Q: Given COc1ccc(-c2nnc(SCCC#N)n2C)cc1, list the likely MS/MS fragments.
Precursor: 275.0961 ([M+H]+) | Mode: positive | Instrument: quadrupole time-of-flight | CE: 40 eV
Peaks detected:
m/z       intensity annotation
=============================
222.070   100       C10H12N3OS+
207.047   58        C9H9N3OS+
179.052   42
178.044   18        C8H8N3S+
166.033   12
163.087   18
151.010   14
149.072   16
134.058   24
133.053   23
109.045   20
CCS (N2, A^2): 160.7
